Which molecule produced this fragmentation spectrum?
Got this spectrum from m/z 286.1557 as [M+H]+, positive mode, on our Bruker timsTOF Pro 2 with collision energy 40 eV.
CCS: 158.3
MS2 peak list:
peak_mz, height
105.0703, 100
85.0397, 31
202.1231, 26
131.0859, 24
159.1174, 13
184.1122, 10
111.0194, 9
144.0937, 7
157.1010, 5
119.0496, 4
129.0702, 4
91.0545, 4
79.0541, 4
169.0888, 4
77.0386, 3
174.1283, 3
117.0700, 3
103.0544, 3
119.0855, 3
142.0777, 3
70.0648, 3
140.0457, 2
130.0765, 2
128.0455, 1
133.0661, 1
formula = C16H19N3O2
smiles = Cc1ccc(CC2CCCN2C(=O)Nc2ccon2)cc1
